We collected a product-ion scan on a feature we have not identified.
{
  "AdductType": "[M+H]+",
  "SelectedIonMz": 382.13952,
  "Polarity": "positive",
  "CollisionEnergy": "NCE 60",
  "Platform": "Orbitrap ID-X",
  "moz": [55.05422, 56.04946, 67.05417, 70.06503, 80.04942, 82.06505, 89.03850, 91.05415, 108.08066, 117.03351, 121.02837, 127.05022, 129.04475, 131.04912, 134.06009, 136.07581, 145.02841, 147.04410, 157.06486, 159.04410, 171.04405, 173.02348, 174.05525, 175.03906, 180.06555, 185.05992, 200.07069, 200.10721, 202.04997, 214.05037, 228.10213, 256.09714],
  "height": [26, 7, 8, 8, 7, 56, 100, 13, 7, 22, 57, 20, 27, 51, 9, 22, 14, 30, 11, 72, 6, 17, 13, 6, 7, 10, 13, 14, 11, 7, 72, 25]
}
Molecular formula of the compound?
C20H19N3O5
Can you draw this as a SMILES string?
COc1cncc(OC2CCCN(C(=O)c3cc(=O)c4ccccc4o3)C2)n1
